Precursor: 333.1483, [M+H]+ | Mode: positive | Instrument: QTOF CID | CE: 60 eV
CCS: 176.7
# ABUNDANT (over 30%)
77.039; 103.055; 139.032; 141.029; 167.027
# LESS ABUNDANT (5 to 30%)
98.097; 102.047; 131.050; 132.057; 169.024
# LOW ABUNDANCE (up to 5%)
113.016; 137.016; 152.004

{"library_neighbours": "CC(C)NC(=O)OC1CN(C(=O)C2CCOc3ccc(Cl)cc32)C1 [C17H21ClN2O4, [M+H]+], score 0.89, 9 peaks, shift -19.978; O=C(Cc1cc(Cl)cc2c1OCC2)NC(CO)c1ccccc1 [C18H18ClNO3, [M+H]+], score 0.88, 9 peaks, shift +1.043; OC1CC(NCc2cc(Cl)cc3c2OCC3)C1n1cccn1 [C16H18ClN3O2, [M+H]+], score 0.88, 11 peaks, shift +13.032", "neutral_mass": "332.1404", "candidate_formulas": "C20H22F2S (0.0 ppm), C17H21ClN4O (+1.9 ppm), C16H21N4O2P (+2.4 ppm), C10H23F2N4O4P (-4.4 ppm), C13H27Cl2FN2O2 (-7.0 ppm); 56 CHNOPSFCl formulas within 10 ppm", "formula": "C17H21ClN4O", "precursor_ion": "C17H22ClN4O+", "fragments": "167.027 C9H8ClO+, 139.032 C8H8Cl+, 131.050 C9H7O+, 103.055 C8H7+, 102.047 C8H6+, 98.097 C6H12N+, 77.039 C6H5+", "diagnostic_ions": "77.039 = phenyl", "rdbe": "9", "smiles": "Clc1cc2c(c(CN3CCC(Cn4ccnn4)CC3)c1)OCC2", "name": "1-[(5-chloro-2,3-dihydro-1-benzofuran-7-yl)methyl]-4-[(1H-1,2,3-triazol-1-yl)methyl]piperidine"}
